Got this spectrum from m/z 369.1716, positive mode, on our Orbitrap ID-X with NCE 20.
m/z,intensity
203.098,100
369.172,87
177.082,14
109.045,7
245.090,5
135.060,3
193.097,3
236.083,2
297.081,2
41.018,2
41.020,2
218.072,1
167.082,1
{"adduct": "[M+H]+", "neutral_mass": "368.1649", "candidate_formulas": "C20H29FOS2 (-0.2 ppm), C20H21FN4O2 (-1.4 ppm), C22H25ClN2O (-3.3 ppm), C15H24N6O3S (+3.4 ppm); 36 CHNOPSFCl formulas within 5 ppm", "formula": "C20H21FN4O2", "diagnostic_ions": "109.045 = fluorobenzyl", "groups": "amide, benzene ring, pyrazole, aryl fluoride", "name": "N-{1-[1-(4-fluorophenyl)-5-methyl-1H-pyrazol-4-yl]ethyl}-4,5,6,7-tetrahydro-2,1-benzoxazole-3-carboxamide", "smiles": "Cc1c(C(C)NC(=O)c2onc3c2CCCC3)cnn1-c1ccc(F)cc1"}
